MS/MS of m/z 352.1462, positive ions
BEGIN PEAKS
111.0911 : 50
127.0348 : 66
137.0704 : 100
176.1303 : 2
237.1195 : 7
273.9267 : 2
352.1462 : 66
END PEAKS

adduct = [M+H]+
candidate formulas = C22H22ClNO (-0.2 ppm), C15H21F4N3S (-0.9 ppm), C17H19F2N3O3 (-1.5 ppm), C18H23FNO3P (-2.9 ppm); 34 CHNOPSFCl formulas within 5 ppm
formula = C17H19F2N3O3
fragments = 137.0704 C7H9N2O+; 127.0348 C7H5F2+; 111.0911 C6H11N2+
groups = carboxylic acid; amide; benzene ring; pyrazole; aryl fluoride
smiles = Cc1nn(C)c(C)c1C(=O)N(CCC(=O)O)Cc1ccc(F)c(F)c1
name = 3-{N-[(3,4-difluorophenyl)methyl]-1-(1,3,5-trimethyl-1H-pyrazol-4-yl)formamido}propanoic acid
instrument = Orbitrap ID-X
collision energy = NCE 20
